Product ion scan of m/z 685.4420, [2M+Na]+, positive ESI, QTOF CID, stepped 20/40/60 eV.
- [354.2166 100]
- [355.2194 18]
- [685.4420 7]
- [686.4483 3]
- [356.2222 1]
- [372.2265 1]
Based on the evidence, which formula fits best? C19H29N3O2
